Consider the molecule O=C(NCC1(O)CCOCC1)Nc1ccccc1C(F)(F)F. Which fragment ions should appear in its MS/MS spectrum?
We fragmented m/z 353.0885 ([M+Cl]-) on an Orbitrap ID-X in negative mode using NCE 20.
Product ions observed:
156.066|100,160.037|7 "C7H5F3N-",317.111|58 "C14H16F3N2O3-"
